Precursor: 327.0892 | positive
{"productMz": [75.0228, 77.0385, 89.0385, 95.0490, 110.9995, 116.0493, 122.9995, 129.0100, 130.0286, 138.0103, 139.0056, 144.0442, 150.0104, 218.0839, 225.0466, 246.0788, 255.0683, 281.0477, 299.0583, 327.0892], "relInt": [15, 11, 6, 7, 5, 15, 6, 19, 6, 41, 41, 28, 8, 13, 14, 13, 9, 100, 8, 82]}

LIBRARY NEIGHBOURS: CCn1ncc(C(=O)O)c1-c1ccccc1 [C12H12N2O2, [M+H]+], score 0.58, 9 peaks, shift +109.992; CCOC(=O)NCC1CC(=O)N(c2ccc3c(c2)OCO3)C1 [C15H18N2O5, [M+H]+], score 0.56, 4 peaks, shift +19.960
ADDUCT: [M+H]+
FORMULA: C18H15ClN2O2
DIAGNOSTIC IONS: 77.0385 = phenyl
RDBE: 12
SMILES: CCOC(=O)c1cn(-c2ccc(Cl)cc2)nc1-c1ccccc1
INSTRUMENT: Orbitrap ID-X, MSn scans merged into one pseudo-MS2
COLLISION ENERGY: NCE 20/40/45/60 merged
